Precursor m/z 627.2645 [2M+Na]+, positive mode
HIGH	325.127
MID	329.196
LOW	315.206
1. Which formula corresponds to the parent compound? C15H18N4O3
2. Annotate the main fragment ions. 325.127 C15H18N4NaO3+
3. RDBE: 9
4. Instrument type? Bruker timsTOF Pro 2
5. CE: 40 eV
6. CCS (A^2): 242.3
